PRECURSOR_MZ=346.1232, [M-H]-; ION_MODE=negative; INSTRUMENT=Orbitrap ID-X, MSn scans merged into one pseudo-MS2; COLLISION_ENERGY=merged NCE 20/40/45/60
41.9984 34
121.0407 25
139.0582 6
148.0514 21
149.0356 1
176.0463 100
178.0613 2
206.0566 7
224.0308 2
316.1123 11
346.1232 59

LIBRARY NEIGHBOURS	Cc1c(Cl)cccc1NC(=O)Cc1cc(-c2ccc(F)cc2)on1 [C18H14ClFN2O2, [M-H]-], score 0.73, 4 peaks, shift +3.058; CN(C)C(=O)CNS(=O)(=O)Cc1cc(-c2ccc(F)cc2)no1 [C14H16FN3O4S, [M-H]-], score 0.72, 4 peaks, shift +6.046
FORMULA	C17H21N3O3S
FRAGMENTS	148.0514 C7H6N3O-; 121.0407 C6H5N2O-; 41.9984 CNO-
SMILES	CS(=O)(=O)C1CCCN(C(=O)c2cnn(-c3ccccc3)c2)CC1
